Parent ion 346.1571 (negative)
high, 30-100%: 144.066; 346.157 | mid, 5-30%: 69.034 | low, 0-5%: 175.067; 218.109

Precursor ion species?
[M-H]-
Based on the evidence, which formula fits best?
C18H22FN3O3
Give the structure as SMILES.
Cc1c(C(C)NC(=O)C2(O)CCOCC2)cnn1-c1ccc(F)cc1
Instrument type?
Orbitrap ID-X
Energy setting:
NCE 20
